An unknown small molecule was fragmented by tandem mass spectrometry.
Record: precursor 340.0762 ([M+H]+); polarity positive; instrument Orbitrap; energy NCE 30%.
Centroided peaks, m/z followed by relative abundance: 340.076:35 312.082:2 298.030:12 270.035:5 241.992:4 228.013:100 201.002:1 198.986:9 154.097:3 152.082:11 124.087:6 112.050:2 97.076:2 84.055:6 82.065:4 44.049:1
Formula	C13H18BrN5O
Smiles	CC(C)c1noc(CN2CC(Cn3cc(Br)cn3)C2)n1
